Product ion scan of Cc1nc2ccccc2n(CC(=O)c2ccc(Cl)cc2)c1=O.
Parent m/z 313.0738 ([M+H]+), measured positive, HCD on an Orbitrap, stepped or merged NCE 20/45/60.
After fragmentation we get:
125.0149:9 131.0600:42 132.0679:8 138.9942:17 139.0054:3 145.0757:12 146.0836:15 160.0629:4 174.0787:14 271.0631:4 285.0789:7 313.0736:100
